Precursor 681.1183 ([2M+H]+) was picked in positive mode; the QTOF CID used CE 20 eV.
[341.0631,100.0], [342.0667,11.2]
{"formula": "C14H16N2O4S2"}
